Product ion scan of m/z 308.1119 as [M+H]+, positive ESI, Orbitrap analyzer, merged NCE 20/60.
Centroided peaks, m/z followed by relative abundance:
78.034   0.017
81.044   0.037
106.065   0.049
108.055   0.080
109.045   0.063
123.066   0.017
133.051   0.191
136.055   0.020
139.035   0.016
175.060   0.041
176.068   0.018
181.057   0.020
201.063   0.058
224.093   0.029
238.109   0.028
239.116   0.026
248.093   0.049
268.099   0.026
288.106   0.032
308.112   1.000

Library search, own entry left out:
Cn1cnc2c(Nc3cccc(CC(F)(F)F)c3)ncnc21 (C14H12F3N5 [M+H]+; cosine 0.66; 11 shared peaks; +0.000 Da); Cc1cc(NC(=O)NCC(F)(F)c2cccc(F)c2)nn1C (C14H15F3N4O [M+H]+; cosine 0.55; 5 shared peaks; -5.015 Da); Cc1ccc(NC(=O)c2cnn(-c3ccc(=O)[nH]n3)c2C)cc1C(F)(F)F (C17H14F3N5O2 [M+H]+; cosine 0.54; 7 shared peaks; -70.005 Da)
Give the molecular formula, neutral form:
C14H12F3N5
Formula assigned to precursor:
C14H13F3N5+
Fragmentation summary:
248.093 C14H10N5+, 133.051 C6H5N4+, 106.065 C7H8N+
Enter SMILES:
Cn1ncc2c(Nc3cccc(CC(F)(F)F)c3)ncnc21
